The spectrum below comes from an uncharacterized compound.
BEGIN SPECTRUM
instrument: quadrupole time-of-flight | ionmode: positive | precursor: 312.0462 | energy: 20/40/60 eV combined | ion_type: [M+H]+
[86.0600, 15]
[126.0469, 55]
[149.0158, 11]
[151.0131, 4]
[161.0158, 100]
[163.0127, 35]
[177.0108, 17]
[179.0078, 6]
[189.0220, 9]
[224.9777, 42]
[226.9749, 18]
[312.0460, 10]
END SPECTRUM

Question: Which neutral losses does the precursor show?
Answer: C4H9NO (morpholine) to 224.9777
Question: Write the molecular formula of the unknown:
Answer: C14H14ClNO3S
Question: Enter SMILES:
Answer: O=S(=O)(c1ccc(Cl)c2ccccc12)N1CCOCC1
